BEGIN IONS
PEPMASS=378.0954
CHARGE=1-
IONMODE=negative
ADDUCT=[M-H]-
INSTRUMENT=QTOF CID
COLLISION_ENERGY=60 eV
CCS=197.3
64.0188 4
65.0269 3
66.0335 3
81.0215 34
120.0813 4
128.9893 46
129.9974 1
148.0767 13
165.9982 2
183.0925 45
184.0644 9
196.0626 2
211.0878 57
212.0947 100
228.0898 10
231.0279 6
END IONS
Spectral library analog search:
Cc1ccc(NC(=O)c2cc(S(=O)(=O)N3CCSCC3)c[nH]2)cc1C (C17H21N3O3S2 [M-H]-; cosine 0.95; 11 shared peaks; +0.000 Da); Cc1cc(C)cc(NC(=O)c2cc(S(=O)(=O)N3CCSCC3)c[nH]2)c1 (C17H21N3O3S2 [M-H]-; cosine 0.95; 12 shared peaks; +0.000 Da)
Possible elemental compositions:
C17H21N3O3S2 (+0.6 ppm), C12H13F4N7O3 (+2.8 ppm), C11H19Cl2N9O2 (-3.2 ppm), C11H18ClN7O6 (+5.2 ppm), C12H25Cl2FN3O3P (+8.5 ppm); 131 CHNOPSFCl formulas within 10 ppm
From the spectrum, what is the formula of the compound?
C17H21N3O3S2
Identify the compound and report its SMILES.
CCc1cccc(NC(=O)c2cc(S(=O)(=O)N3CCSCC3)c[nH]2)c1
Exam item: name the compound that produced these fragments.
N-(3-ethylphenyl)-4-(thiomorpholine-4-sulfonyl)-1H-pyrrole-2-carboxamide
